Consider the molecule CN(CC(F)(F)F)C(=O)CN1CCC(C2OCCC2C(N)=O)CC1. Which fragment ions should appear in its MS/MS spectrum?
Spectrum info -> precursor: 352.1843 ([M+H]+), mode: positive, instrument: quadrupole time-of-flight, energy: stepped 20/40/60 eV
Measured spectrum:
# > 30 %
211.1449, 352.1858 [C15H25F3N3O3+]
# 5–30 %
166.1234, 168.1391 [C10H18NO+], 194.1184
# ≤ 5 %
108.0819, 126.0536 [C4H7F3N+], 135.0812, 148.1129, 176.1076
Ion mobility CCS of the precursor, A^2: 181.2
